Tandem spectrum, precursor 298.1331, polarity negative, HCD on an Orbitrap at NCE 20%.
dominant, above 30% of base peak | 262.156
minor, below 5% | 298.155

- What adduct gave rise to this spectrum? [M+Cl]-
- What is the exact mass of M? 263.1634
- What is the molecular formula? C14H21N3O2
- Which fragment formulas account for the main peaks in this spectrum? 262.156 C14H20N3O2-
- Which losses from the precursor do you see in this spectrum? ClH (hydrogen chloride) to 262.156
- What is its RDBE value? 6
- Groups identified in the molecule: amide; pyrimidine
- Enter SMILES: CC(C)(C)c1ncc(NC(=O)C2CCOCC2)cn1
